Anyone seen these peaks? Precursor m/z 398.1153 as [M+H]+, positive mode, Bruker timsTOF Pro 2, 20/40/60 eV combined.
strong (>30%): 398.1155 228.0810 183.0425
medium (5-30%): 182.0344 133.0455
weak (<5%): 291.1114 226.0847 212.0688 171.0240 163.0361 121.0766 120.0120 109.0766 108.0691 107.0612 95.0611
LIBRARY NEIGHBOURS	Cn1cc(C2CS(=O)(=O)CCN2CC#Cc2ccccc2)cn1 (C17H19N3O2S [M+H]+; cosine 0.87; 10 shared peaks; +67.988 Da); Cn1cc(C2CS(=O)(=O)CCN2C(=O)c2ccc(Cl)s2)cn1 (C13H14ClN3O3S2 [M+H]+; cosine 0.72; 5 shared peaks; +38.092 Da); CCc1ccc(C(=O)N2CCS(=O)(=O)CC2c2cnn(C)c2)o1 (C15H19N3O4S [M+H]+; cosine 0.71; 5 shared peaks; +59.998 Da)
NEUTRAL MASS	397.1072
FORMULA	C18H18F3N3O2S
FRAGMENTS	183.0425 C10H6F3+, 120.0120 C3H6NO2S+
RDBE	10
GROUPS	sulfone, tertiary amine, benzene ring, pyrazole, trifluoromethyl, alkyne
SMILES	Cn1cc(C2CS(=O)(=O)CCN2CC#Cc2ccc(C(F)(F)F)cc2)cn1
